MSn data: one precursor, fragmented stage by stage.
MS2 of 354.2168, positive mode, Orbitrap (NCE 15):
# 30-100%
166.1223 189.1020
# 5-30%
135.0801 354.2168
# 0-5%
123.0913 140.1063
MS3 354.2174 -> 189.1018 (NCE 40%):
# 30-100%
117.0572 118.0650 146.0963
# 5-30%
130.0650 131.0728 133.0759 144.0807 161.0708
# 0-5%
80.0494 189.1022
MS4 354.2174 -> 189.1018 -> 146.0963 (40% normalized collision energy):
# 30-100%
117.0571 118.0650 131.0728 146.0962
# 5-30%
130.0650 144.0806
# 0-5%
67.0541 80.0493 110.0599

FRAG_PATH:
C21H28N3O2+ -(C10H15NO)-> C11H13N2O+ -(CHNO)-> C10H12N+
1. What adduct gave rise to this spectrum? [M+H]+
2. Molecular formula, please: C21H27N3O2
3. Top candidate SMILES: c1(C)ccc(OC)c(CN(C)C(=O)NCC2(c3ccccn3)CCC2)c1
